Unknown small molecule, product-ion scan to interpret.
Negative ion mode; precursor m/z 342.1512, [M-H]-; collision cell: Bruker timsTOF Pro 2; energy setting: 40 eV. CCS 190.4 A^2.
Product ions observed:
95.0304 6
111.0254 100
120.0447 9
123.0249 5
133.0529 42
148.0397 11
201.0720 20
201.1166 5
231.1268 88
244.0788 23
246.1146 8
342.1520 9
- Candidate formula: C20H22FNO3
- Suggested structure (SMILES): O=C(NC(CCO)C1CC1)c1cccc(COc2cccc(F)c2)c1
- Any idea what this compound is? N-(1-cyclopropyl-3-hydroxypropyl)-3-[(3-fluorophenoxy)methyl]benzamide
